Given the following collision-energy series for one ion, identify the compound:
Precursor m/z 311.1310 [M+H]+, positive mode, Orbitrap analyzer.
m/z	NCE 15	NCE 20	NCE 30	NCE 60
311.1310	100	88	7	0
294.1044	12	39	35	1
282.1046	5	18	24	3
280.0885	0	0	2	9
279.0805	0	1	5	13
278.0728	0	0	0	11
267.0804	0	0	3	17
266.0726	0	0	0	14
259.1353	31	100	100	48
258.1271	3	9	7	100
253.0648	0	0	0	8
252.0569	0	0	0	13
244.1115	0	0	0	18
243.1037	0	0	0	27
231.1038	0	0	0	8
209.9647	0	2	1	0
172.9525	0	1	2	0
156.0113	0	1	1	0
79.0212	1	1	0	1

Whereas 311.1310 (C19H20ClN2+) is the most intense fragment under gentle conditions, 258.1271 (C19H16N+) prevails under harsh ones.
FORMULA: C19H19ClN2
SMILES: C1CNCCC1=C1c2ccc(Cl)cc2CCc2cccnc21
NAME: Desloratadine
